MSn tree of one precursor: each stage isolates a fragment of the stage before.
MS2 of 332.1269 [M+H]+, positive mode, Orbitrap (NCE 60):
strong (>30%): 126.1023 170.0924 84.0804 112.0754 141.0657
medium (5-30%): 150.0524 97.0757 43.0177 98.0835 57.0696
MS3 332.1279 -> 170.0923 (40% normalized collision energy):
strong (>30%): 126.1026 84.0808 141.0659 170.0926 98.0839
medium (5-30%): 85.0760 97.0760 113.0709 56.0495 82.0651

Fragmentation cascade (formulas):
C13H22N3O5S+ -(C6H10O3S)-> C7H12N3O2+
What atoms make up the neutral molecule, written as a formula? C13H21N3O5S. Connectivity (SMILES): CC(C)(C)S(=O)(=O)CC(=O)N1CCCC(c2n[nH]c(=O)o2)C1.
